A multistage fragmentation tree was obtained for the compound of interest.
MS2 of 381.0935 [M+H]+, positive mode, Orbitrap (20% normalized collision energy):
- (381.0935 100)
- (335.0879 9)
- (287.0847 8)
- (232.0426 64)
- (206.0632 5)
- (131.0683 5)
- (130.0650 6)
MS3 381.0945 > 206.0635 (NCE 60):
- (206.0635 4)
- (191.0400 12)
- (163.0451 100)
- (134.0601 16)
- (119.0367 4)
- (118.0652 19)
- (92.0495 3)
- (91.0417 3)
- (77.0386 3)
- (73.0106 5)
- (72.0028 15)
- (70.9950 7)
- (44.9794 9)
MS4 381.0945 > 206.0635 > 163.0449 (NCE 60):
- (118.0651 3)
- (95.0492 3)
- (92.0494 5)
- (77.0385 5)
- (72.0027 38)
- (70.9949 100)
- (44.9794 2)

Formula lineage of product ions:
C17H21N2O4S2+ -(C6H9NO3S)-> C11H12NOS+ -(C2H3O)-> C9H9NS+
1. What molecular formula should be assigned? C17H20N2O4S2
2. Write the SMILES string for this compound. COc1cccc(-c2nc(C)c(C(=O)NC(CCSC)C(=O)O)s2)c1
